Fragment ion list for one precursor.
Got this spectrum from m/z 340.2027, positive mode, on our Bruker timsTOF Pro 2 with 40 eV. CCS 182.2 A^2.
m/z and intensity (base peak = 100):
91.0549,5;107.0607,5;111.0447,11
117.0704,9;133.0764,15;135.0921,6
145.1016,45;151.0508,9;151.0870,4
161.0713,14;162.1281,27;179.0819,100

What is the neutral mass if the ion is [M+H]+? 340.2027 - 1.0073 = 339.1954 Da.
Only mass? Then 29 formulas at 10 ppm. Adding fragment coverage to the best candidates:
C13H25N9S +0.2 ppm, 45%
C17H26FN3O3 -1.2 ppm, 100%
C20H25N3O2 +2.2 ppm, 100%
C13H22FN9O +6.7 ppm, 52%
C17H29N3O2S -7.7 ppm, 100%
Result: C20H25N3O2 (+2.2 ppm, RDBE 10). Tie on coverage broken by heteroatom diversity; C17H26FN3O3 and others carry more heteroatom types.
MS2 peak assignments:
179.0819 C9H11N2O2+, loss of C11H15N
162.1281 C11H16N+, loss of C9H10N2O2
161.0713 C9H9N2O+, loss of C11H17NO
145.1016 C11H13+, loss of C9H13N3O2
133.0764 C8H9N2+, loss of C12H17NO2
117.0704 C9H9+, loss of C11H17N3O2
111.0447 C6H7O2+, loss of C14H19N3
Solution: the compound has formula C20H25N3O2 and SMILES CC1(C)CN(C(=O)C2CCCOC2c2ncc[nH]2)Cc2ccccc21.
Stereochemistry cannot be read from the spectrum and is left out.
